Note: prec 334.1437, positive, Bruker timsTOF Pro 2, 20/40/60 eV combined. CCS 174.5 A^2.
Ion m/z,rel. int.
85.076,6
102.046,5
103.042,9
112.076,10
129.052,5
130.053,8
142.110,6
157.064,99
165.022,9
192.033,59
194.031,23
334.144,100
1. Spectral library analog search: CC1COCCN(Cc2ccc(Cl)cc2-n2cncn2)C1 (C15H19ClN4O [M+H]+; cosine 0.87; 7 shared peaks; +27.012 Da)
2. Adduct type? [M+H]+
3. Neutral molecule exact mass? 333.1356
4. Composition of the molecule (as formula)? C16H20ClN5O
5. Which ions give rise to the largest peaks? 192.033 C9H7ClN3+; 112.076 C6H10NO+; 103.042 C7H5N+; 85.076 C4H9N2+
6. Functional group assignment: tertiary amine; benzene ring; morpholine; pyrrolidine; aryl chloride
7. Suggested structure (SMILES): CN1CCOC2CN(Cc3ccc(Cl)cc3-n3cncn3)CC21
